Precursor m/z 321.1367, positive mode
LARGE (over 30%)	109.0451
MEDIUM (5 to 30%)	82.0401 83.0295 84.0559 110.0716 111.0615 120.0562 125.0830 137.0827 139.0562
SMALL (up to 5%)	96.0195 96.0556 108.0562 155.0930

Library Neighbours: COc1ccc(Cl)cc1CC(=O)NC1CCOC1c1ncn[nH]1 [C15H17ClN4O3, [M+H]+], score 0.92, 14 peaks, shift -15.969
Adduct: [M+H]+
Candidate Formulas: C15H17FN4O3 (+3.0 ppm), C15H26ClO3P (-4.3 ppm), C11H21F4N2O2P (+5.5 ppm), C8H22F2N6OS2 (+9.3 ppm); 50 CHNOPSFCl formulas within 10 ppm
Formula: C15H17FN4O3
Smiles: COc1ccc(F)cc1CC(=O)NC1CCOC1c1ncn[nH]1
Instrument: Bruker timsTOF Pro 2
Collision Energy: 60 eV
